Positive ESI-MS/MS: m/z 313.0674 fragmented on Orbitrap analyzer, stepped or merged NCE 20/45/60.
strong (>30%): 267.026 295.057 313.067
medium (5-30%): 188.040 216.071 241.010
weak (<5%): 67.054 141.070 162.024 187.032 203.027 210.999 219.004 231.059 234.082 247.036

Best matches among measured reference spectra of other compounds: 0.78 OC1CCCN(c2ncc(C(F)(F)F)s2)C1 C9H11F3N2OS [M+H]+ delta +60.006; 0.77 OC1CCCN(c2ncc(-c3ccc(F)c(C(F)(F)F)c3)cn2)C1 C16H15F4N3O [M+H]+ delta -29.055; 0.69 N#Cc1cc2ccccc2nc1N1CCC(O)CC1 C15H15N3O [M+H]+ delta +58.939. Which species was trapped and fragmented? [M+H]+. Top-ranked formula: C13H16N2O3S2. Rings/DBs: 7. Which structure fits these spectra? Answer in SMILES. CS(=O)(=O)c1cccc2sc(N3CCCC(O)C3)nc12.
